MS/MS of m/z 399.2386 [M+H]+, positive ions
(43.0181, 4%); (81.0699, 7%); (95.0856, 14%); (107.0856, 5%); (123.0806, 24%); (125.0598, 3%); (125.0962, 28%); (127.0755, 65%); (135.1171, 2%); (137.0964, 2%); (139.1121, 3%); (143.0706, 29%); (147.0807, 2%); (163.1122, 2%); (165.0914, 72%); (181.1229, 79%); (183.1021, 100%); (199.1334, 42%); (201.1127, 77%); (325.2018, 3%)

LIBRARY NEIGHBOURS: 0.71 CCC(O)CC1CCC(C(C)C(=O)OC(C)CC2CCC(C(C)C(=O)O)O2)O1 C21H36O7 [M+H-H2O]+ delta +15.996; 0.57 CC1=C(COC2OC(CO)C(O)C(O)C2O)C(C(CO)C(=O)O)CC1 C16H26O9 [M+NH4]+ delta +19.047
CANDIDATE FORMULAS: C17H31ClN8O (+1.0 ppm), C21H34O7 (+2.2 ppm), C22H33ClF2N2 (+3.2 ppm), C16H36Cl2N6O (-3.6 ppm); 29 CHNOPSFCl formulas within 5 ppm
FORMULA: C21H34O7
FRAGMENTS: 201.1127 C10H17O4+, 199.1334 C11H19O3+, 183.1021 C10H15O3+, 181.1229 C11H17O2+, 165.0914 C10H13O2+, 143.0706 C7H11O3+, 127.0755 C7H11O2+, 125.0962 C8H13O+
GROUPS: carboxylic acid, ester, ketone
SMILES: CCC(CC1CCC(C(C)C(=O)O)O1)OC(=O)C(C)C1CCC(CC(C)=O)O1
INSTRUMENT: Orbitrap ID-X
COLLISION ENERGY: NCE 20
